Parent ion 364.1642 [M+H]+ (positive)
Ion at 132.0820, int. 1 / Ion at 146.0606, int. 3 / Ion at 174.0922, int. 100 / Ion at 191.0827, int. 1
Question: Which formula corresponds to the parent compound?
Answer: C21H21N3O3
Question: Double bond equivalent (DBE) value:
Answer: 13
Question: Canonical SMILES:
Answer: CC(NC(=O)C1CC(=O)Nc2ccccc21)c1ccc2c(c1)CCC(=O)N2
Question: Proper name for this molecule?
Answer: 2-oxo-N-[1-(2-oxo-1,2,3,4-tetrahydroquinolin-6-yl)ethyl]-1,2,3,4-tetrahydroquinoline-4-carboxamide
Question: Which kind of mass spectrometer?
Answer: Bruker timsTOF Pro 2
Question: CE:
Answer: 40 eV
Question: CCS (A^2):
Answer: 207.7
